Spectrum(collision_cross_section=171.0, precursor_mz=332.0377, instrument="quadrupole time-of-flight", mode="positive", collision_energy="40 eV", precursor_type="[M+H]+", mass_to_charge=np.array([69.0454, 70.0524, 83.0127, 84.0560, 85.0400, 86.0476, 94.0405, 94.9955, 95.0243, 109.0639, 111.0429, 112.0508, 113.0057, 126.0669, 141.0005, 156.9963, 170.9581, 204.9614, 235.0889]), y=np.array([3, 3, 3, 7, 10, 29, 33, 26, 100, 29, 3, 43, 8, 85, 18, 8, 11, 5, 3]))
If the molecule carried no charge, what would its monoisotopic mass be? 331.0297. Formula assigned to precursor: C11H14N3O5S2+. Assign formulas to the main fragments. 170.9581 C6H3O2S2+, 141.0005 C6H5O2S+, 126.0669 C5H8N3O+, 113.0057 C5H5OS+, 112.0508 C4H6N3O+, 95.0243 C4H3N2O+, 94.9955 C5H3S+, 94.0405 C4H4N3+. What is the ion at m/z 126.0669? C5H8N3O+. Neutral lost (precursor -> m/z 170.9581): C5H11N3O3. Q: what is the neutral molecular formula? C11H13N3O5S2. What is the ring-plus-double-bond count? 7. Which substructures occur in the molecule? carboxylic acid; methoxy; sulfonamide; thiophene; pyrazole. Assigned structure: COc1nn(C)cc1NS(=O)(=O)c1cc(C)c(C(=O)O)s1.
